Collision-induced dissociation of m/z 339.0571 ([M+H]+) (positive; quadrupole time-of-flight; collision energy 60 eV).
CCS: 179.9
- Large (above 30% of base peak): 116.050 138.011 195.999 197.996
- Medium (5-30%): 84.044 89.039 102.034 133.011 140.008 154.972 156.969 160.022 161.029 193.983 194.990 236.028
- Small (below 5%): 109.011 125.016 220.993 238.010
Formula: C15H15ClN2O3S
Smiles: COC(=O)C(C)(C)NC(=O)c1cnc(-c2ccccc2Cl)s1
